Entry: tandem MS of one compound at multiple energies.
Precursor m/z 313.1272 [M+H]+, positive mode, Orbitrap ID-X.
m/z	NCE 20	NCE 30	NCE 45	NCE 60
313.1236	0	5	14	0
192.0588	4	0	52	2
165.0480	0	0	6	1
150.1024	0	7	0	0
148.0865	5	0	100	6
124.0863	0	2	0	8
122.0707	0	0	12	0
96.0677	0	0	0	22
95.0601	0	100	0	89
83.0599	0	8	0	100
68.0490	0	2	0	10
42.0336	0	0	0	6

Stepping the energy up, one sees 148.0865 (C8H10N3+) lose its lead to 83.0599 (C4H7N2+).
FRAGMENTS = 148.0865 C8H10N3+, 122.0707 C6H8N3+, 96.0677 C5H8N2+, 95.0601 C5H7N2+, 83.0599 C4H7N2+, 68.0490 C4H6N+
FORMULA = C14H15F3N4O
SMILES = Cn1cncc1CN1CC(Oc2ccnc(C(F)(F)F)c2)C1
